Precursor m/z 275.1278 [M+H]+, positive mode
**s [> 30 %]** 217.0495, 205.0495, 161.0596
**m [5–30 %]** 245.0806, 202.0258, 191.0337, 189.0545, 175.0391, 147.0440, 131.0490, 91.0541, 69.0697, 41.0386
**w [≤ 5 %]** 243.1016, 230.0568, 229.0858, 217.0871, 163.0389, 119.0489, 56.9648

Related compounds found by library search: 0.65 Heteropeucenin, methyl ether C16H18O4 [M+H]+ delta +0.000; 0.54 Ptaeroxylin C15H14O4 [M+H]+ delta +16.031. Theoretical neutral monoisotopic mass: 274.1205. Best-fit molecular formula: C16H18O4. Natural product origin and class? Shikimates and Phenylpropanoids > Coumarins. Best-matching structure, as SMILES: COc1cc2oc(=O)ccc2c(OC)c1CC=C(C)C. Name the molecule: Toddaculin. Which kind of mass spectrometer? Orbitrap ID-X. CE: NCE 60%.
